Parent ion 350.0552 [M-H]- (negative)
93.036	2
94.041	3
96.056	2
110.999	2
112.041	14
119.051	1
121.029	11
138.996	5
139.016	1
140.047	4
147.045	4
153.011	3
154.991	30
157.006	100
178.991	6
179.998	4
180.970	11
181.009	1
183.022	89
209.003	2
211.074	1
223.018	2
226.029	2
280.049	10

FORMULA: C15H14ClN3O5
FRAGMENTS: 183.022 C9H8ClO2-, 157.006 C7H6ClO2-, 154.991 C7H4ClO2-
SMILES: O=C(O)Cn1ccc(NC(=O)Cc2cc(Cl)c3c(c2)OCCO3)n1
NAME: 2-{3-[2-(8-chloro-2,3-dihydro-1,4-benzodioxin-6-yl)acetamido]-1H-pyrazol-1-yl}acetic acid
INSTRUMENT: Bruker timsTOF Pro 2
COLLISION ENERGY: 40 eV
CCS: 171.1
